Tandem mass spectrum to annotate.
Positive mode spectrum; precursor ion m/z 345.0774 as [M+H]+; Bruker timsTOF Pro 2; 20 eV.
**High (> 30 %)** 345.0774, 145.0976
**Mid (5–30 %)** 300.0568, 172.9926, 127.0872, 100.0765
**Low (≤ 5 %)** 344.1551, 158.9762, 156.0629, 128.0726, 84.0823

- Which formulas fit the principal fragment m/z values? 300.0568 C14H16Cl2NO2+; 145.0976 C6H13N2O2+; 127.0872 C6H11N2O+
- Ion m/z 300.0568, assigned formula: C14H16Cl2NO2+
- Which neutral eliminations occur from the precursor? CH3NO (formamide (or NH3 + CO)) to 300.0568
- Formula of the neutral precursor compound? C15H18Cl2N2O3
- Notes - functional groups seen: amide; alcohol; benzene ring; piperidine; aryl chloride
- Structure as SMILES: NC(=O)C1(O)CCCN(C(=O)CCc2ccc(Cl)cc2Cl)C1
